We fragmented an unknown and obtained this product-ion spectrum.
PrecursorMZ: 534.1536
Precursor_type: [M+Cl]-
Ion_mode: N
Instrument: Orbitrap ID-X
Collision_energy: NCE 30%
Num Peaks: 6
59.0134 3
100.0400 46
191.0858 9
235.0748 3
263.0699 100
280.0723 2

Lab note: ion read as [M+Cl]-, so M = 534.1536 - 34.9694 = 499.1842 Da.
At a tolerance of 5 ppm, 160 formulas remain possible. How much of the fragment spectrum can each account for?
C26H29NO9 -0.1 ppm, 100%
C22H34ClN5O2S2 -0.1 ppm, 100%
C22H25F4N5O4 -0.1 ppm, 100%
C21H26N9O4P -0.7 ppm, 100%
C22H26ClN9O3 -1.0 ppm, 100%
Candidate C26H29NO9 preferred (-0.1 ppm, RDBE 13); candidates such as C22H25F4N5O4 achieve the same coverage only with more heteroatom kinds.
Which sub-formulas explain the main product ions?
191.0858 C15H11-, loss of C11H18ClNO9
100.0400 C4H6NO2-, loss of C22H23ClO7
59.0134 C2H3O2-, loss of C24H26ClNO7; acetate or sugar cross-ring ion
Annotation: COCC1OC(OC2OC(=O)C(C(O)c3ccccc3)=C2c2ccccc2)C(NC(C)=O)C(O)C1O, C26H29NO9
Class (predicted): Organic oxygen compounds > Organooxygen compounds > Carbohydrates and carbohydrate conjugates
